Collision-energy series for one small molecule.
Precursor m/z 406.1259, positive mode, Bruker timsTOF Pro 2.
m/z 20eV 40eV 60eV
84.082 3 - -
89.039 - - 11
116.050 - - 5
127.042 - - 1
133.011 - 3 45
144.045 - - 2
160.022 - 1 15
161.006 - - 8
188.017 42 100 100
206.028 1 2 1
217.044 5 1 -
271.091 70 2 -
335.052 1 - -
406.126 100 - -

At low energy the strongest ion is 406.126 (C19H24N3O3S2+), but at high energy 188.017 (C10H6NOS+) outgrows it.
Adduct	[M+H]+
Formula	C19H23N3O3S2
Smiles	C(=O)(c1ncsc1-c1ccccc1)N1CCC(S(=O)(=O)N2CCCC2)CC1
